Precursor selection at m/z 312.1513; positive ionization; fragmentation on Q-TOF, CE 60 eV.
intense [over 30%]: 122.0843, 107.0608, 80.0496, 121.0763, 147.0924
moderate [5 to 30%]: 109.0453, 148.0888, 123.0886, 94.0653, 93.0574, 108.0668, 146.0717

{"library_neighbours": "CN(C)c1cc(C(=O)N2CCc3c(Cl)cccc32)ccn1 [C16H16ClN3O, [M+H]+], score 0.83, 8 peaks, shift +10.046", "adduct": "[M+H]+", "neutral_mass": "311.1434", "formula": "C18H18FN3O", "fragments": "122.0843 C7H10N2+, 107.0608 C6H7N2+, 80.0496 C5H6N+", "groups": "amide; benzene ring; pyridine; aryl fluoride; alkyne", "smiles": "C#CCN(Cc1ccc(F)cc1)C(=O)c1ccnc(N(C)C)c1"}
